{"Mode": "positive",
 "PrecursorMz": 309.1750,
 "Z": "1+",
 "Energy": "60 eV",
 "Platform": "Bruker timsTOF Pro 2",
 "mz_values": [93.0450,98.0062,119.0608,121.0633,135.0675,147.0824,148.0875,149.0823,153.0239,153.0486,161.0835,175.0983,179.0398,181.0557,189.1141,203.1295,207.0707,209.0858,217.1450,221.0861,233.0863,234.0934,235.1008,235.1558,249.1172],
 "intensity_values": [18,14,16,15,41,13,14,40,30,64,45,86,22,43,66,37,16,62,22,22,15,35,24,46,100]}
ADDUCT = [M+H]+
FORMULA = C15H24N4OS
SMILES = COC1CN(c2cc(N3CCSCC3)ncn2)CCC1C
